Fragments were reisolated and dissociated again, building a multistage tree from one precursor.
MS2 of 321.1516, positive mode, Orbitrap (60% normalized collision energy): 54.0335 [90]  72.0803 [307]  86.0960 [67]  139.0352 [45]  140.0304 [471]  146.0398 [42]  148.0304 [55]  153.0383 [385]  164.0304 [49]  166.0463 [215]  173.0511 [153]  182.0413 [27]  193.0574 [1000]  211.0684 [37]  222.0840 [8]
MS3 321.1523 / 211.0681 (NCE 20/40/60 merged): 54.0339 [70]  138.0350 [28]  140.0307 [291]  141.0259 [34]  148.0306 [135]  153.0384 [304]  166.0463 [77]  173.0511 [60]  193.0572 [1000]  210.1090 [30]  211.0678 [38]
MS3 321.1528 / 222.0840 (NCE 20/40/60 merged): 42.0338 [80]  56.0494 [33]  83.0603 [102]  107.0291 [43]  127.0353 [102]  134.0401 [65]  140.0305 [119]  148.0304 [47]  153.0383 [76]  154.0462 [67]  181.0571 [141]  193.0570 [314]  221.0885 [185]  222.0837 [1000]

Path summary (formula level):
C16H19F2N4O+, minus C5H9NO gives C11H10F2N3+
Which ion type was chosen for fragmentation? [M+H]+. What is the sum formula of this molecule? C16H18F2N4O. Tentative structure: c1cc(F)c(-n2ccc(CN3CC(=O)N(C)C(C)C3)n2)c(F)c1.
